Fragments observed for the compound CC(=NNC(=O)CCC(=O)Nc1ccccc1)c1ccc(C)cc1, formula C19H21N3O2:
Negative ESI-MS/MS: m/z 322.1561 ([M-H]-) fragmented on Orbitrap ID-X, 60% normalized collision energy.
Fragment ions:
41.998;0.07 [CNO-]
92.050;0.59 [C6H6N-]
145.077;0.33 [C9H9N2-]
146.061;1.00 [C9H8NO-]
147.092;0.27 [C9H11N2-]
168.081;0.11
174.056;0.17 [C10H8NO2-]
